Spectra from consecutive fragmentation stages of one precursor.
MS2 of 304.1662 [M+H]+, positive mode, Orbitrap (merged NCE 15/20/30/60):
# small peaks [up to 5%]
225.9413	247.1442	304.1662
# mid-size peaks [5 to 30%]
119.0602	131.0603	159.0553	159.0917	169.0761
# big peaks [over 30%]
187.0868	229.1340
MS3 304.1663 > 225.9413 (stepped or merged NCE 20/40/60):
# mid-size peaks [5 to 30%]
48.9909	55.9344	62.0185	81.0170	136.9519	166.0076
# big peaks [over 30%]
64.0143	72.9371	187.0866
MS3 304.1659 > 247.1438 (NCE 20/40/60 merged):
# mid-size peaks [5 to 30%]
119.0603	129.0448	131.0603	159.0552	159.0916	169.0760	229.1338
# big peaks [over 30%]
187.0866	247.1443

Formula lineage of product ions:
C16H22N3O3+ -(C2H3NO)-> C14H19N2O2+
formula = C16H21N3O3
class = Diazanaphthalenes / Benzodiazines
smiles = C(CCc1nc2ccccc2n(CCC)c1=O)OC(=O)NC
name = Bamaquimast
